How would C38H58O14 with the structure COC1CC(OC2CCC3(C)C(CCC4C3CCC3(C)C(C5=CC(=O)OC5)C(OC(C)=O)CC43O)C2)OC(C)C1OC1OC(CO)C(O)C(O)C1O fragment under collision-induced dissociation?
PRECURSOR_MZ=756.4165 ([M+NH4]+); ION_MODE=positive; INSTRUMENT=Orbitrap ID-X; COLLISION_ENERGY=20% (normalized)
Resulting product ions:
strong (>30%): 113.060 145.086 373.238 433.259
medium (5-30%): 95.049 145.050 355.228
weak (<5%): 337.216
